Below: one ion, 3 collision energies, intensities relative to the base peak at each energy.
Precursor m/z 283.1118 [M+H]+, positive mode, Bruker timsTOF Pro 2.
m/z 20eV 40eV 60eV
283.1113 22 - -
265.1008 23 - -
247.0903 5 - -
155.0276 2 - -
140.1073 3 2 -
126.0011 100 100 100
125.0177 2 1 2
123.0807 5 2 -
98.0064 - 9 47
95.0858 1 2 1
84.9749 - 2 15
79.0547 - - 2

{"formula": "C13H18N2O3S", "smiles": "Cc1nc(C(=O)N2CCCCC2CCC(=O)O)cs1", "name": "3-[1-(2-methyl-1,3-thiazole-4-carbonyl)piperidin-2-yl]propanoic acid"}
